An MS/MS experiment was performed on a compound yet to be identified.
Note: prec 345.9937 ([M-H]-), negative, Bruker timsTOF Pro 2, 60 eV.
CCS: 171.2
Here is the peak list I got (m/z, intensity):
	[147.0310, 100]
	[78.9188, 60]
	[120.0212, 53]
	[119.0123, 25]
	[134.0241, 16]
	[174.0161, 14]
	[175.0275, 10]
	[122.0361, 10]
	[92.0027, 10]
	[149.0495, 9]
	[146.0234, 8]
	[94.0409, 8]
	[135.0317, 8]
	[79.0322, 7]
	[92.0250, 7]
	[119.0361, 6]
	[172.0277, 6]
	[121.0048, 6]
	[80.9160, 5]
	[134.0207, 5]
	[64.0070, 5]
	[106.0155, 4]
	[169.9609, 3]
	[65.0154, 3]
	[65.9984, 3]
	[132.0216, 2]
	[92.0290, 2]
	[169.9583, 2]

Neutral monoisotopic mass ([M-H]-): 345.9937 + 1.0073 = 347.0010 Da
The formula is C13H10BrN5O2 (-2.3 ppm, RDBE 11).
Fragment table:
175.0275 C7H3N4O2-, loss of C6H6BrN
147.0310 C6H3N4O-, loss of C7H6BrNO
135.0317 C5H3N4O-, loss of C8H6BrNO
120.0212 C5H2N3O-, loss of C8H7BrN2O
78.9188 Br-, loss of C13H9N5O2; bromide
The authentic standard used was N-(3-bromophenyl)-2-{4-oxo-1H,2H,4H-pyrazolo[3,4-d]pyrimidin-1-yl}acetamide, C13H10BrN5O2, SMILES O=C(Cn1[nH]cc2c(=O)ncnc1-2)Nc1cccc(Br)c1.
